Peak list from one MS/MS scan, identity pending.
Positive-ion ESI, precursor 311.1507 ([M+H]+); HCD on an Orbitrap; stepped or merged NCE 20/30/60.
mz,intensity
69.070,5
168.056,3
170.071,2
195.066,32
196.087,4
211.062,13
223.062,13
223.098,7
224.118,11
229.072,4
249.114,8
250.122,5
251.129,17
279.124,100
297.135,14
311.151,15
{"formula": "C17H18N4O2", "smiles": "c12ccccc1nc(N1CCCCC1)c(C(C#N)C(=O)OC)n2"}
